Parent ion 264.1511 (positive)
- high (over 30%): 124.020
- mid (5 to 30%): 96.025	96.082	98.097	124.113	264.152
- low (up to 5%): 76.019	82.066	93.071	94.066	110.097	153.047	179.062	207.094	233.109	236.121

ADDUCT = [M+H]+
CANDIDATE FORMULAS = C14H18FN3O (+1.6 ppm), C11H19F2N3O2 (-2.7 ppm), C13H23ClFNO (-5.3 ppm), C7H15F2N9 (+7.5 ppm); 10 CHNOPSFCl formulas within 10 ppm
FORMULA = C14H18FN3O
NAME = 3-(3-fluoropyridine-4-carbonyl)-9-methyl-3,9-diazabicyclo[4.2.1]nonane
SMILES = c1cncc(F)c1C(=O)N1CCC2CCC(C1)N2C
INSTRUMENT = Bruker timsTOF Pro 2
COLLISION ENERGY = 40 eV
CCS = 157.2
